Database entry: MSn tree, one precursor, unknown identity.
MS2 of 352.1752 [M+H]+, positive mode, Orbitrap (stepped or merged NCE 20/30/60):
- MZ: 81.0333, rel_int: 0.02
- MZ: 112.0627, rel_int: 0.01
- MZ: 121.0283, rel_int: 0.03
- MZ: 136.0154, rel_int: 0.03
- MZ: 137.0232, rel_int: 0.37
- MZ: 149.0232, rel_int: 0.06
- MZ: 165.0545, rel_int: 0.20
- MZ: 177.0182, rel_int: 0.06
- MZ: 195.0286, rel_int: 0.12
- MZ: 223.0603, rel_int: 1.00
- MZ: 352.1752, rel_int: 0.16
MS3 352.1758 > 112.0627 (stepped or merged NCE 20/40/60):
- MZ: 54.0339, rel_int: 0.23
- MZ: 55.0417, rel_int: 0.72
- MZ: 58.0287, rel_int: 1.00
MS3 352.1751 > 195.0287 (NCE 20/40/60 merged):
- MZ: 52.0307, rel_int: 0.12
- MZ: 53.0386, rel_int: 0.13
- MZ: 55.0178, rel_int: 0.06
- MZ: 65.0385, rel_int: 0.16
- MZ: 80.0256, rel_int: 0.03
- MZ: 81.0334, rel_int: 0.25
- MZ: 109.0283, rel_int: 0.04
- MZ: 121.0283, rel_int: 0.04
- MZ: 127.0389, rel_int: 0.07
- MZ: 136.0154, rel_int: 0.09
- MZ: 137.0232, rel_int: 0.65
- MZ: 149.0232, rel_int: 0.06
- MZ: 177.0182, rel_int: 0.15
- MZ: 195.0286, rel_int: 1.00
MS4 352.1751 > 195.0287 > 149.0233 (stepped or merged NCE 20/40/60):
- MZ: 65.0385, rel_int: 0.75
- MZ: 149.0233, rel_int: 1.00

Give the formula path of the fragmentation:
C18H26NO6+ -(C9H19NO)-> C9H7O5+ -(CH2O2)-> C8H5O3+
Q: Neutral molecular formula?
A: C18H25NO6
Q: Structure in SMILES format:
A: C1CCCC(CN(C)C(=O)c2ccc(OCC(=O)O)c(OCC)c2)O1
